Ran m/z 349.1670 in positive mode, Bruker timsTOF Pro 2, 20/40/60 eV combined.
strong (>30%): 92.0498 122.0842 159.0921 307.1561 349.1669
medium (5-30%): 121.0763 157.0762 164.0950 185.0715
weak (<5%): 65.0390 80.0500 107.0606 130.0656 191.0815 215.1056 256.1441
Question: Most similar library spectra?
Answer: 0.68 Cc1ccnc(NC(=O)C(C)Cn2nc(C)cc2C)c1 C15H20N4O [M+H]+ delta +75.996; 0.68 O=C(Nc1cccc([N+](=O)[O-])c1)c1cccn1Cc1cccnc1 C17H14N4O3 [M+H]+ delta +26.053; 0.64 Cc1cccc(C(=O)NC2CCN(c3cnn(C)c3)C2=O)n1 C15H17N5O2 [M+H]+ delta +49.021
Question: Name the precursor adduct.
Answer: [M+H]+
Question: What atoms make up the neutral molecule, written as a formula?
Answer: C20H20N4O2
Question: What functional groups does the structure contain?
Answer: amide; benzene ring; pyridine
Question: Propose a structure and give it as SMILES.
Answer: CC(=O)N(C)c1ccc(NC(=O)c2cccn2Cc2cccnc2)cc1
